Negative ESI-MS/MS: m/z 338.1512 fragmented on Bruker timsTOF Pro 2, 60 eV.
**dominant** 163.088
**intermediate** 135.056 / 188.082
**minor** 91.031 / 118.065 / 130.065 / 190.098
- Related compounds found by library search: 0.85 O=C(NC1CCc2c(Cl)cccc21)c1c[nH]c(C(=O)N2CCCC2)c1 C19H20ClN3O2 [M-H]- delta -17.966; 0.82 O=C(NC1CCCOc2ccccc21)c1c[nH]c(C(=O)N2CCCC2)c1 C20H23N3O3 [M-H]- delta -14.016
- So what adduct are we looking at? [M-H]-
- Which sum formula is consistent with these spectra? C19H21N3O3
- Fragmentation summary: 188.082 C10H10N3O-; 163.088 C9H11N2O-; 135.056 C7H7N2O-
- Which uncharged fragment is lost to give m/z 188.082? C9H10O2
- Structure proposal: O=C(NC1c2ccccc2CC1O)c1c[nH]c(C(=O)N2CCCC2)c1
